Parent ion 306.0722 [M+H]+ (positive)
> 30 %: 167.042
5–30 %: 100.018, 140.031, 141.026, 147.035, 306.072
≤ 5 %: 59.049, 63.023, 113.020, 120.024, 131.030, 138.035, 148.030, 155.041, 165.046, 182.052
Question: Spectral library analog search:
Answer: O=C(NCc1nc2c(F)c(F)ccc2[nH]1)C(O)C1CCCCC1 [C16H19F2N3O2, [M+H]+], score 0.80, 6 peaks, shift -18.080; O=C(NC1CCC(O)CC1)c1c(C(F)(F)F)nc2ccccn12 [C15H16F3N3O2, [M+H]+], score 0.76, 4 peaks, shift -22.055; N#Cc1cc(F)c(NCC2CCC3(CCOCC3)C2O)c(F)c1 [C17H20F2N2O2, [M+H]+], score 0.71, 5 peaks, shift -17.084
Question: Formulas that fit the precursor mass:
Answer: C11H13F2N3O3S (+1.2 ppm), C16H16ClNOS (+2.7 ppm), C22H8FN (+2.8 ppm), C9H15F3NO5P (+3.0 ppm); 31 CHNOPSFCl formulas within 5 ppm
Question: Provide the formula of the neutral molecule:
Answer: C11H13F2N3O3S
Question: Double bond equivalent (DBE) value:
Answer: 6
Question: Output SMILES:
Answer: c1cc(F)c(F)c2nc(CNS(=O)(=O)CCOC)[nH]c12
Question: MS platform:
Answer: Orbitrap ID-X, MSn scans merged into one pseudo-MS2
Question: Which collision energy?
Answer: merged NCE 20/30/40/60
